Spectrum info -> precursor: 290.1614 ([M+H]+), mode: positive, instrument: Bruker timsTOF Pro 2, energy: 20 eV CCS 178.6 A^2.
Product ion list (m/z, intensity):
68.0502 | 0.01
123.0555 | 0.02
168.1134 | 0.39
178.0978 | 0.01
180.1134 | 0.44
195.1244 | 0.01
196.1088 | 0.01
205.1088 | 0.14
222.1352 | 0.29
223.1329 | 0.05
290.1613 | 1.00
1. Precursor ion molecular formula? C14H20N5O2+
2. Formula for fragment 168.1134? C8H14N3O+
3. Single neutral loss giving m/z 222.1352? C4H4O
4. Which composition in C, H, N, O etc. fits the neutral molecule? C14H19N5O2
5. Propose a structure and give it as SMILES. CC(C)(C)C(=O)Nc1cnn(Cc2noc(C3CC3)n2)c1
